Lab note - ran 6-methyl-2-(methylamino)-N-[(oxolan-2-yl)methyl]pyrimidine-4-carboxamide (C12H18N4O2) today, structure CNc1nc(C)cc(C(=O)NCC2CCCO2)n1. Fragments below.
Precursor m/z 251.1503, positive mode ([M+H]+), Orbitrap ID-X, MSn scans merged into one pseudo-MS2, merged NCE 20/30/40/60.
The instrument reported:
peakList:
  57.0447: 25
  81.0447: 45
  95.0603: 100  # C5H7N2+
  122.0712: 73  # C6H8N3+
  167.0928: 45  # C7H11N4O+
  168.0768: 22
  179.0927: 25  # C8H11N4O+
  251.1504: 18  # C12H19N4O2+
